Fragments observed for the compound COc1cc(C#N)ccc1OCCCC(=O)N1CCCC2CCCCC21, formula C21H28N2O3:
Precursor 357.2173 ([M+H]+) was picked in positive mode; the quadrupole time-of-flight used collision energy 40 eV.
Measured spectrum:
79.0556 = 3 | 81.0711 = 27 | 86.0610 = 29 | 95.0866 = 2 | 98.0608 = 3 | 123.1176 = 8 | 140.1440 = 9 | 166.1235 = 6 | 208.1701 = 100
